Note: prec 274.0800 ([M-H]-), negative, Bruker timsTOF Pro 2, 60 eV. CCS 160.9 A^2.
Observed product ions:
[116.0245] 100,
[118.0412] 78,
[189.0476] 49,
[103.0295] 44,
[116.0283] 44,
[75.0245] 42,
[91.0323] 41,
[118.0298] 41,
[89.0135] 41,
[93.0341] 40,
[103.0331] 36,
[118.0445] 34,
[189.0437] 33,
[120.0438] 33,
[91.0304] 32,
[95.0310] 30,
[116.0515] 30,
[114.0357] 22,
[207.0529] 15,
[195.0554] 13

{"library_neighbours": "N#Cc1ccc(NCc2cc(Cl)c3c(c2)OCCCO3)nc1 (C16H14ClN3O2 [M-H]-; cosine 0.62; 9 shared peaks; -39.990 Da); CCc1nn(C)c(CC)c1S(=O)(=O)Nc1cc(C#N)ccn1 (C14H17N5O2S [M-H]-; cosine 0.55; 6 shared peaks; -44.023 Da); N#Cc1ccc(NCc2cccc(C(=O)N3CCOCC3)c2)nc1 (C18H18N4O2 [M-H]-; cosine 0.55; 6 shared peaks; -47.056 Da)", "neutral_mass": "275.0870", "candidate_formulas": "C14H11F2N3O (+0.9 ppm), C7H19FN3O3PS (+1.5 ppm), C9H17F3NO3P (-9.2 ppm); 29 CHNOPSFCl formulas within 10 ppm", "formula": "C14H11F2N3O", "fragments": "118.0412 C6H4N3-, 116.0245 C6H2N3-, 103.0295 C6H3N2-", "smiles": "N#Cc1ccnc(NCc2cccc(OC(F)F)c2)c1"}
